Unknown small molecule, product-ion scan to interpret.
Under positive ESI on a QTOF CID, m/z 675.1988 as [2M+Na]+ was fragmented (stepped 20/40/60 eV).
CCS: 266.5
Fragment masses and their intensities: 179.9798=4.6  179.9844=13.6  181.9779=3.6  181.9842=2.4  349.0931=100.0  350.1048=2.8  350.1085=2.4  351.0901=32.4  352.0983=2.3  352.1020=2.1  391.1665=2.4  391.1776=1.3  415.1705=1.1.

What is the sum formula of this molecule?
C15H19ClN2O4
Predicted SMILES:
CCOC1CC(NC(=O)c2ccc(Cl)cn2)(C(=O)O)C1(C)C
